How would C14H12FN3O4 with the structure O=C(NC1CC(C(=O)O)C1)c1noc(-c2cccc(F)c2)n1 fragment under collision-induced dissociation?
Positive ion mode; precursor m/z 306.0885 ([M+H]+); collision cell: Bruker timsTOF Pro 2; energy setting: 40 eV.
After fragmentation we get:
- BIG PEAKS: 71.050 [C4H7O+]; 95.028 [C6H4F+]; 123.022; 123.027
- MID-SIZE PEAKS: 76.030; 158.060
CCS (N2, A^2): 258.0
